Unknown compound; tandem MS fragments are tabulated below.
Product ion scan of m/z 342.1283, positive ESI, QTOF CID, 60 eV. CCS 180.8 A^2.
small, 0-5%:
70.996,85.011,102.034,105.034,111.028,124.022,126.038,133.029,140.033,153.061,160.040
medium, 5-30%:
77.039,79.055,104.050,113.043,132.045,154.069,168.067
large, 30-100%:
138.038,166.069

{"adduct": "[M+H]+", "formula": "C18H19N3O2S", "smiles": "O=C(Cc1noc2ccccc12)NCCc1nc2c(s1)CCCC2"}
